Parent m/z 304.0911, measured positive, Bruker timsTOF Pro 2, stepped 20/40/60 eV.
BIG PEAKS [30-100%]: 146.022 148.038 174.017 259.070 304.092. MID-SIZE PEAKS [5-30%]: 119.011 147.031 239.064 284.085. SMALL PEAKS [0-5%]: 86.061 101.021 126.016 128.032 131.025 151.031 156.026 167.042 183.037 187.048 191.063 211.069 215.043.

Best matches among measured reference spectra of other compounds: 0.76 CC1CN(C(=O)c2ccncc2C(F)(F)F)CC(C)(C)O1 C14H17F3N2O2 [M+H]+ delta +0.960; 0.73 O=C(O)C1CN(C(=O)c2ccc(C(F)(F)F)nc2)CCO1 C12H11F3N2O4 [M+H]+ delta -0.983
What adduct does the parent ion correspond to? [M+H]+
Formula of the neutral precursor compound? C12H12F3N3O3
Putative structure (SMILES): C1COC(C(N)=O)CN1C(=O)c1ccncc1C(F)(F)F
Putative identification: 4-[3-(trifluoromethyl)pyridine-4-carbonyl]morpholine-2-carboxamide
